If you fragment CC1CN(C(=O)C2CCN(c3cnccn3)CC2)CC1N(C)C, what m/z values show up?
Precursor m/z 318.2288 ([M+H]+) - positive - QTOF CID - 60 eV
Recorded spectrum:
- 79.029 <19%> <C4H3N2+>
- 81.046 <5%> <C4H5N2+>
- 82.066 <7%> <C5H8N+>
- 93.057 <5%> <C6H7N+>
- 96.056 <5%> <C4H6N3+>
- 106.040 <6%> <C5H4N3+>
- 107.062 <12%> <C6H7N2+>
- 108.056 <100%> <C5H6N3+>
- 120.057 <5%> <C6H6N3+>
- 133.063 <4%> <C9H9O+>
- 134.072 <40%> <C7H8N3+>
- 146.072 <5%> <C8H8N3+>
- 147.079 <6%> <C10H11O+>
- 160.088 <8%> <C9H10N3+>
- 162.103 <14%> <C9H12N3+>
- 172.088 <5%> <C10H10N3+>
